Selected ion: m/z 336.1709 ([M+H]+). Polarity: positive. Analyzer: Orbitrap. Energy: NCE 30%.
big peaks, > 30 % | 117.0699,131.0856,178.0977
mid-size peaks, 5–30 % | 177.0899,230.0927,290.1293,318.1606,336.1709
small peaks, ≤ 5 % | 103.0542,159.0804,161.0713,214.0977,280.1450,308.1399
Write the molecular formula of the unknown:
C20H21N3O2
Structure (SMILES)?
O=C1NCCN1c1cccc(NC(=O)C2(c3ccccc3)CCC2)c1
